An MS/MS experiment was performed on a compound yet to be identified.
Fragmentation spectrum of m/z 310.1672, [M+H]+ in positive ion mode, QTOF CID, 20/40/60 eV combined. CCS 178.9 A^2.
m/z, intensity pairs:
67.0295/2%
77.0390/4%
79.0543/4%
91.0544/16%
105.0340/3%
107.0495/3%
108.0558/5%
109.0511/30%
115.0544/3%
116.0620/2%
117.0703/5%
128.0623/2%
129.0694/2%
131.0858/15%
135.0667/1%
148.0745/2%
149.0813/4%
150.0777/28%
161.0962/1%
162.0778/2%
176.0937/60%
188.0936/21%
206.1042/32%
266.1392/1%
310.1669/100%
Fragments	206.1042 C9H12N5O+; 188.0936 C9H10N5+; 176.0937 C8H10N5+; 150.0777 C6H8N5+; 91.0544 C7H7+
Formula	C17H19N5O
Smiles	Cc1cc(NC2CCOC(c3ccccc3)C2)n2ncnc2n1
